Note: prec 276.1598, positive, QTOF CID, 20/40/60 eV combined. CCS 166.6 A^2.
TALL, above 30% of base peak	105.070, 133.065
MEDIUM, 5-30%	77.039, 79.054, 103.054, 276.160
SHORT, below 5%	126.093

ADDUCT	[M+H]+
FORMULA	C16H21NO3
SMILES	c1(C)cc(C(=O)N2CCC(C(=O)O)C(C)C2)ccc1C
NAME	rac-(3R,4R)-1-(3,4-dimethylbenzoyl)-3-methylpiperidine-4-carboxylic acid
